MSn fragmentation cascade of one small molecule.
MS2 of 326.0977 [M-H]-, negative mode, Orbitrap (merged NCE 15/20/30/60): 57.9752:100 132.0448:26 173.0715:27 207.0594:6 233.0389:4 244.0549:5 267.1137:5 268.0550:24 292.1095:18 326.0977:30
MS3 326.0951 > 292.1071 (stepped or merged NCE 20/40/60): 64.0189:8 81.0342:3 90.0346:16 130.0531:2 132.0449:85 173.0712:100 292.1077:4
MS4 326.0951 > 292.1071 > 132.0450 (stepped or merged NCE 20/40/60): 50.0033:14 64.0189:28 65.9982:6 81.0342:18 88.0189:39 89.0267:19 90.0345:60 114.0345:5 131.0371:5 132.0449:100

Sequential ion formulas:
C17H16N3O2S- -(H2S)-> C17H14N3O2-
Question: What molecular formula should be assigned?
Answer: C17H17N3O2S
Question: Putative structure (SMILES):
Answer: CC1=C(C(=O)Nc2ccccc2)C(c2ccc(C)o2)NC(=S)N1
